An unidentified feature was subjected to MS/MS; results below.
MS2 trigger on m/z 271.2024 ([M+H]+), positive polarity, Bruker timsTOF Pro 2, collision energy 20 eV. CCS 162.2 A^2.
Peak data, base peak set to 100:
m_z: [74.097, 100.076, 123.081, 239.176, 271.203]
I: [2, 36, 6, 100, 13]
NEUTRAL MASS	270.1943
PRECURSOR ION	C14H27N2O3+
FRAGMENTS	239.176 C13H23N2O2+; 123.081 C8H11O+; 100.076 C5H10NO+
NEUTRAL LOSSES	CH4O (methanol) to 239.176
FORMULA	C14H26N2O3
RDBE	3
GROUPS	ester; methoxy; urea
NAME	methyl 2-[(diethylcarbamoyl)amino]cycloheptane-1-carboxylate
SMILES	CCN(CC)C(=O)NC1CCCCCC1C(=O)OC
